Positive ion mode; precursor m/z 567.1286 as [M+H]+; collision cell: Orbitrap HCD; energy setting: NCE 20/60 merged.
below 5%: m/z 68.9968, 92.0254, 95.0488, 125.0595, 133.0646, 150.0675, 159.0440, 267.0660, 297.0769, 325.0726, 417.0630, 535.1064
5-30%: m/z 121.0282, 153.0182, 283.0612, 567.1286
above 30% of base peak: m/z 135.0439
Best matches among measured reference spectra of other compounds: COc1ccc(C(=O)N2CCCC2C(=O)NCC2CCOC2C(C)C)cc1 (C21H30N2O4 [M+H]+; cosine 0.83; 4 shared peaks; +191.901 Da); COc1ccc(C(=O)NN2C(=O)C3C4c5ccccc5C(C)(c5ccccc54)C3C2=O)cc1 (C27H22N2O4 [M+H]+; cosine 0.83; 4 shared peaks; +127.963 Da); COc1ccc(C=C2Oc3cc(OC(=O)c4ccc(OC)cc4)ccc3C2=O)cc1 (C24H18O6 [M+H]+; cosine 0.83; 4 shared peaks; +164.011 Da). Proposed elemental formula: C32H22O10. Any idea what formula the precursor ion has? C32H23O10+. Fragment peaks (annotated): 283.0612 C16H11O5+; 153.0182 C7H5O4+; 135.0439 C8H7O2+; 95.0488 C6H7O+. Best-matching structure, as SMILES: o1c(-c2ccc(OC)c(-c3c(O)cc(O)c4c(=O)cc(-c5ccc(OC)cc5)oc34)c2)cc(=O)c2c(O)cc(O)cc12. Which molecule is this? Isoginkgetin. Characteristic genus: Ginkgo.
